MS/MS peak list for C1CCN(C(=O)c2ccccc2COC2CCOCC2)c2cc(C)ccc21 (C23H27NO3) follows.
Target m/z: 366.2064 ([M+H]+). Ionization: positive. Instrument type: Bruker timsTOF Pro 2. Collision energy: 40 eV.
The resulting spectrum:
masses = [91.055, 105.034, 119.050, 120.082, 135.045, 144.082, 146.097, 148.113, 160.113, 208.113, 218.097, 221.084, 236.107, 246.129, 249.116, 264.139]
heights = [11, 6, 44, 6, 68, 6, 8, 8, 6, 6, 10, 4, 61, 5, 10, 100]
ann = ["C7H7+", "C7H5O+", "C8H7O+", "C8H10N+", "C8H7O2+", "C10H10N+", "C10H12N+", "C10H14N+", "C11H14N+", "C15H14N+", "C16H12N+", "C15H11NO+", "C16H14NO+", "C18H16N+", "C17H15NO+", "C18H18NO+"]
Ion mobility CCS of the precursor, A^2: 200.0
